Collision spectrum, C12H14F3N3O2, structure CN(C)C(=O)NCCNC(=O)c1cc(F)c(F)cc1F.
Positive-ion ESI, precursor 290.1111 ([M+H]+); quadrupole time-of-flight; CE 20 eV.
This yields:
159.0054	100	C7H2F3O+
245.0533	45	C10H8F3N2O2+
72.0446	6	C3H6NO+
201.0630	4	C9H8F3N2+
202.0476	4	C9H7F3NO+
290.1109	4	C12H15F3N3O2+
115.0865	2	C5H11N2O+
Ion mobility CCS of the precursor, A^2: 161.0
